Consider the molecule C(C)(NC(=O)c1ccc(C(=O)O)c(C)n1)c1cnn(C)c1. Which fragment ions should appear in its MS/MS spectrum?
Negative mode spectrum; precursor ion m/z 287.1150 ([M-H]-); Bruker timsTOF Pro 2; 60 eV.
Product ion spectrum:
80.0502 <7>; 81.0459 <52>; 90.0357 <11>; 92.0514 <100>; 107.0626 <5>
CCS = 179.7
